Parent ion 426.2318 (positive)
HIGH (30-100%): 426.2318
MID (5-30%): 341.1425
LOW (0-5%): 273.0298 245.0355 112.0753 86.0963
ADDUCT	[M+H]+
NEUTRAL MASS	425.2249
FORMULA	C23H31N5OS
SMILES	O=C(NCCN1CCCCC1)C1CCN(c2nccnc2Sc2ccccc2)CC1
NAME	1-[3-(PHENYLSULFANYL)PYRAZIN-2-YL]-N-[2-(PIPERIDIN-1-YL)ETHYL]PIPERIDINE-4-CARBOXAMIDE
INSTRUMENT	Orbitrap ID-X
COLLISION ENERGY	20% (normalized)
